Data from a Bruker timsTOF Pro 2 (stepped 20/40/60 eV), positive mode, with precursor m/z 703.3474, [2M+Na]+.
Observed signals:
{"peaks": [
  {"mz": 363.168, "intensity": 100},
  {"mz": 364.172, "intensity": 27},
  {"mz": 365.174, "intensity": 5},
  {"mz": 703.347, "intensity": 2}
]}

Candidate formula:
C20H24N2O3
Product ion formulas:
363.168 C20H24N2NaO3+
